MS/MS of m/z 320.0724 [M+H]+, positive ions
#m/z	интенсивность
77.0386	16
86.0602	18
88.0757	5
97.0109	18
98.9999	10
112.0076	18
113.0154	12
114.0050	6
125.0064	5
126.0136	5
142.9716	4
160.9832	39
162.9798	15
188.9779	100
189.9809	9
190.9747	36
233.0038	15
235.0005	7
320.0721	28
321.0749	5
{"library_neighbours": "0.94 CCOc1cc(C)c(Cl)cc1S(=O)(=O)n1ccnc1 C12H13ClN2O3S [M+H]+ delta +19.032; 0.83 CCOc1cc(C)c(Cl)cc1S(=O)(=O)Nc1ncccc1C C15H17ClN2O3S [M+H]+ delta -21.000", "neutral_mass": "319.0645", "formula": "C13H18ClNO4S", "precursor_ion": "C13H19ClNO4S+", "smiles": "CCOc1cc(C)c(Cl)cc1S(=O)(=O)N1CCOCC1", "instrument": "Bruker timsTOF Pro 2", "collision_energy": "stepped 20/40/60 eV", "ccs": "165.0"}
